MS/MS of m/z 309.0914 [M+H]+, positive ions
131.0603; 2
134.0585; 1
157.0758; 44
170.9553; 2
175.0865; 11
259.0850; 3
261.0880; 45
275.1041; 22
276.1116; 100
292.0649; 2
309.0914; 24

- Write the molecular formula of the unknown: C15H12N6S
- Exercise: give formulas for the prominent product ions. 157.0758 C10H9N2+
- Give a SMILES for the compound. Cc1nc2ccccc2nc1CSc1ncnc2nc[nH]c12
- Instrument: Orbitrap ID-X
- CE: NCE 30
